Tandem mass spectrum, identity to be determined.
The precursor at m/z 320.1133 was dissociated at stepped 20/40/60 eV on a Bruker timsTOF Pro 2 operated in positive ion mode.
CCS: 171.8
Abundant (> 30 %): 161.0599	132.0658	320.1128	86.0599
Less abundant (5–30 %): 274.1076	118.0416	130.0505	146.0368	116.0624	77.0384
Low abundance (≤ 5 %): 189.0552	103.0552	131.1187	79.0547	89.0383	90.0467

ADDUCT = [M+H]+
PRECURSOR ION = C16H18NO6+
FORMULA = C16H17NO6
GROUPS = carboxylic acid, amide, methoxy, benzene ring, morpholine, furan
SMILES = COc1ccc2c(CC(=O)N3CCOC(C(=O)O)C3)coc2c1
